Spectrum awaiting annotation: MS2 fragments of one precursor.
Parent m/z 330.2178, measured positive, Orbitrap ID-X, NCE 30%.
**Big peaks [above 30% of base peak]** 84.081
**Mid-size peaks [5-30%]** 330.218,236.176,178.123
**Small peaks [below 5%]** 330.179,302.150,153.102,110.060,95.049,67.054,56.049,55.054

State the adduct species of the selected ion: [M+H]+. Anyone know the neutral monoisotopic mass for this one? 329.2103. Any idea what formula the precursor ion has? C19H28N3O2+. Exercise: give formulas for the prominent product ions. 236.176 C13H22N3O+, 178.123 C11H16NO+, 153.102 C8H13N2O+, 84.081 C5H10N+, 67.054 C5H7+. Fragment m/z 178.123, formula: C11H16NO+. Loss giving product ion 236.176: C6H6O. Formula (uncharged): C19H27N3O2. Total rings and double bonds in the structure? 8. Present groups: amide; pyrrolidine. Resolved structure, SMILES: CC(C)(C)c1ccc(OCC2CCN(C(=O)C3CC=CC3)C2)nn1.
